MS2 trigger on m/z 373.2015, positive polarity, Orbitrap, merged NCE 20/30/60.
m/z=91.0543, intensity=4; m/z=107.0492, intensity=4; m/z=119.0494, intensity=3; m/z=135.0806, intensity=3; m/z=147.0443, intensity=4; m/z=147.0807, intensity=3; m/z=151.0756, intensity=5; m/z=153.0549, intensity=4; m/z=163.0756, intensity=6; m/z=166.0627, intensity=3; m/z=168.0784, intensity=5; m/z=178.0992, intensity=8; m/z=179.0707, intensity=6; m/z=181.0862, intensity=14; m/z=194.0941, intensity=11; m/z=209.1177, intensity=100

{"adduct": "[M+H]+", "neutral_mass": "372.1937", "formula": "C22H28O5", "fragments": "209.1177 C12H17O3+, 194.0941 C11H14O3+, 181.0862 C10H13O3+, 178.0992 C11H14O2+, 163.0756 C10H11O2+", "class": "Benzenoids > Benzene and substituted derivatives > Phenylpropanes", "groups": "methoxy; benzene ring", "smiles": "C=CCc1ccc(OC(C)Cc2cc(OC)c(OC)c(OC)c2)c(OC)c1"}
